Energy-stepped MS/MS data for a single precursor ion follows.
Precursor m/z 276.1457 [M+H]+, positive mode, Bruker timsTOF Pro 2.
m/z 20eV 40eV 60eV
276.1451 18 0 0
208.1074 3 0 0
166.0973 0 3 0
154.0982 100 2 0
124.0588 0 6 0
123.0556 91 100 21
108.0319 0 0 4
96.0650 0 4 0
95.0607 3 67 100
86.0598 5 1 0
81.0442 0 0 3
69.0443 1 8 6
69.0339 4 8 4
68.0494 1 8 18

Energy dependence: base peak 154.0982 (C7H12N3O+) at low CE -> 95.0607 (C5H7N2+) at high CE.
1. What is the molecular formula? C13H17N5O2
2. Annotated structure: c1ccnn1C1C(O)CC1NC(=O)Cc1ccnn1C
